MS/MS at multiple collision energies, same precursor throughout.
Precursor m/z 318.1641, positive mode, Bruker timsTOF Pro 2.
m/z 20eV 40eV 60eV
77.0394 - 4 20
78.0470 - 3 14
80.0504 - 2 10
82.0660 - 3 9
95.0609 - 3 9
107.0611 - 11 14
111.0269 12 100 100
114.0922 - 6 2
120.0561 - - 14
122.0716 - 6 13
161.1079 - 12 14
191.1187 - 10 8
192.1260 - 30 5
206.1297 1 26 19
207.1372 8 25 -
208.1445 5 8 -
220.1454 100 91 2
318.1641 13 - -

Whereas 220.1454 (C12H18N3O+) is the most intense fragment under gentle conditions, 111.0269 (C6H7S+) prevails under harsh ones.
Precursor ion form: [M+H]+. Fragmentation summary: 220.1454 C12H18N3O+; 207.1372 C11H17N3O+; 206.1297 C11H16N3O+; 192.1260 C11H16N2O+; 191.1187 C11H15N2O+; 161.1079 C10H13N2+; 122.0716 C6H8N3+; 120.0561 C6H6N3+. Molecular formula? C17H23N3OS. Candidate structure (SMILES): c1cc(C)sc1CNc1ccc(N2CCC(CO)CC2)cn1.
